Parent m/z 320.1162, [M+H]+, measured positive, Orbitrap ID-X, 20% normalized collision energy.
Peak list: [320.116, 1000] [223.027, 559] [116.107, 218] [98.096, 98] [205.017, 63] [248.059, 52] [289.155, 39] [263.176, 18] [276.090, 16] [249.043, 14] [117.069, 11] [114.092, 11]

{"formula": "C16H18ClN3O2", "smiles": "CC1COCCN(C(=O)c2cc(-c3ccccc3Cl)n[nH]2)C1"}
